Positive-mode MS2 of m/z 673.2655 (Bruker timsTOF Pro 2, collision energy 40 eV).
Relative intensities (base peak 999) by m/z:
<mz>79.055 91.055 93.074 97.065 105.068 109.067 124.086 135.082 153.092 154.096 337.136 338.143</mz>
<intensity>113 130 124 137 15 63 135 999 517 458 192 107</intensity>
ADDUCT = [2M+H]+
FORMULA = C17H18F2N2O3
SMILES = O=C1CN(C(=O)C2CC2C2CCOCC2)c2cc(F)c(F)cc2N1
NAME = rac-6,7-difluoro-4-[(1R,2S)-2-(oxan-4-yl)cyclopropanecarbonyl]-1,2,3,4-tetrahydroquinoxalin-2-one
